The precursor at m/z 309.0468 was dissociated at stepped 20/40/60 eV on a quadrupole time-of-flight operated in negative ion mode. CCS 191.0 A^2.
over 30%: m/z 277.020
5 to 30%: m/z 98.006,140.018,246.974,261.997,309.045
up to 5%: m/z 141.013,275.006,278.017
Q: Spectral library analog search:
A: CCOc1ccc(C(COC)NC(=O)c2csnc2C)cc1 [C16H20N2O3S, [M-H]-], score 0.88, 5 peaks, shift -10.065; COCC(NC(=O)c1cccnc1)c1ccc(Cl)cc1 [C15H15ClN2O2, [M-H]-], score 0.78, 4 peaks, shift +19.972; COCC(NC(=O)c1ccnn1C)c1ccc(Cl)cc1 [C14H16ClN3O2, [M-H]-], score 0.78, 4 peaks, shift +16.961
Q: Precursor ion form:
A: [M-H]-
Q: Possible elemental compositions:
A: C14H15ClN2O2S (-0.6 ppm), C9H18ClF3N2S2 (-3.6 ppm), C8H13ClFN6O2P (+9.9 ppm); 80 CHNOPSFCl formulas within 10 ppm
Q: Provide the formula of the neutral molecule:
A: C14H15ClN2O2S
Q: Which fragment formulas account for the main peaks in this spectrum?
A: 277.020 C13H10ClN2OS-; 261.997 C12H7ClN2OS-; 246.974 C11H4ClN2OS-; 140.018 C6H6NOS-; 98.006 C4H4NS-
Q: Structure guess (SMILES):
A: COCC(NC(=O)c1csnc1C)c1ccc(Cl)cc1
